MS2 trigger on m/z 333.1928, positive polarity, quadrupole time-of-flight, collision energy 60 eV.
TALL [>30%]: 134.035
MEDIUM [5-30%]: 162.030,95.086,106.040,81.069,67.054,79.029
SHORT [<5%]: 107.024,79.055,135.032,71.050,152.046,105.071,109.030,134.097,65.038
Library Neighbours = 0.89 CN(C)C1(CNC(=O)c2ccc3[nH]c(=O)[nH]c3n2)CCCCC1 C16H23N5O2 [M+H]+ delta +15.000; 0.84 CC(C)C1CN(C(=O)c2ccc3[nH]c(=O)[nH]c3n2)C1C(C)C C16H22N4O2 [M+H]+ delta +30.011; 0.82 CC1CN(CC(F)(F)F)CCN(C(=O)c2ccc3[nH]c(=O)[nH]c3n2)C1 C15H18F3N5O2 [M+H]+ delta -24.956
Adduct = [M+H]+
Candidate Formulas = C12H27F3N4OS (-0.7 ppm), C17H24N4O3 (+2.1 ppm), C15H29N2O4P (-2.9 ppm); 24 CHNOPSFCl formulas within 10 ppm
Formula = C17H24N4O3
Smiles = CCC(CC)C1CC(NC(=O)c2ccc3[nH]c(=O)[nH]c3n2)CCO1
